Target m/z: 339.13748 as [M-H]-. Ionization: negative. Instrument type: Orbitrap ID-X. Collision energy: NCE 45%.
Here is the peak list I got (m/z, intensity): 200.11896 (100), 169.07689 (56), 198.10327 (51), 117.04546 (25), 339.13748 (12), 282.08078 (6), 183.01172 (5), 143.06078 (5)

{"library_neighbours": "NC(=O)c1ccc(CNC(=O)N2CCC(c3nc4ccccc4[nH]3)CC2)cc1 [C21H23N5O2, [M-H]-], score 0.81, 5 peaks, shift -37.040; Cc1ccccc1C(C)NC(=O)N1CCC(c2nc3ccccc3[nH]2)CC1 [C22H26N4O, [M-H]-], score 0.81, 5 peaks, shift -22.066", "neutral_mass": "340.1455", "candidate_formulas": "C11H22ClF5N4 (-1.6 ppm), C19H21ClN4 (-2.1 ppm), C22H19F3 (+2.6 ppm), C9H24N8O2S2 (-4.7 ppm); 32 CHNOPSFCl formulas within 5 ppm", "formula": "C19H21ClN4", "fragments": "200.11896 C12H14N3-; 198.10327 C12H12N3-; 169.07689 C11H9N2-", "rdbe": "11", "smiles": "Clc1cccc(CN=C2Nc3ccccc3NC23CCNCC3)c1", "name": "Liproxstatin-1"}
